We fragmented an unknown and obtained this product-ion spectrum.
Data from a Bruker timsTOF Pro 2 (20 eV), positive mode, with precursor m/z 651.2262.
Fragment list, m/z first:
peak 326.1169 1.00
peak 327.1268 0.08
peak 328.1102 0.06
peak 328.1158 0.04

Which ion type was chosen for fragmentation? [2M+H]+. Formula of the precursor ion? C28H39N6O8S2+. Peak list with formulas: 326.1169 C14H20N3O4S+. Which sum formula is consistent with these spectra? C14H19N3O4S. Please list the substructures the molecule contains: amide, lactam, sulfonamide, benzene ring. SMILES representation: CNS(=O)(=O)c1ccc(C(=O)N2CCNC(=O)CC2C)cc1.
